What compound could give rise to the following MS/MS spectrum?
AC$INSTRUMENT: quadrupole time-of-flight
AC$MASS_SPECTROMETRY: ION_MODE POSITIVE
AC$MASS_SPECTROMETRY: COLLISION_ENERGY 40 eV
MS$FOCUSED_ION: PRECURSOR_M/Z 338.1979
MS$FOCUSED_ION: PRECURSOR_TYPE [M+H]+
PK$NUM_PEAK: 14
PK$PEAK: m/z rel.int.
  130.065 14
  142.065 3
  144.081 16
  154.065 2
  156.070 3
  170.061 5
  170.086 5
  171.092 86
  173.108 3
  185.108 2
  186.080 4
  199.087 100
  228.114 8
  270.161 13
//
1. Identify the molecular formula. C19H23N5O
2. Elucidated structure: CC(CNC(=O)c1cc(N(C)C)nc2ccccc12)Cn1ccnc1
3. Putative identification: 2-(dimethylamino)-N-[3-(1H-imidazol-1-yl)-2-methylpropyl]quinoline-4-carboxamide
